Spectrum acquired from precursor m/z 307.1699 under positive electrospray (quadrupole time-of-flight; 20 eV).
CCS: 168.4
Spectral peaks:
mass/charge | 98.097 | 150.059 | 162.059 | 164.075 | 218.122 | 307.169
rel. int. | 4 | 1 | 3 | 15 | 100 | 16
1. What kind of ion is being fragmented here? [M+H]+
2. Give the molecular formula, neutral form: C13H26N2O4S
3. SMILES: CCCCS(=O)(=O)N1CCCC(N(C)CC(=O)O)CC1
4. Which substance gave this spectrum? 2-{[1-(butane-1-sulfonyl)azepan-4-yl](methyl)amino}acetic acid
